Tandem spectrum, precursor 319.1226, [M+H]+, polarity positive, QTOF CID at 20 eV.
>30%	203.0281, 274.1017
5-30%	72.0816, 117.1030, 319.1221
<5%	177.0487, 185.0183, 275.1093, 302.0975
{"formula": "C15H18N4O2S", "smiles": "CC(C)C(NC(=O)Nc1csnc1-c1ccccc1)C(N)=O", "name": "(2S)-3-methyl-2-{[(3-phenyl-1,2-thiazol-4-yl)carbamoyl]amino}butanamide"}
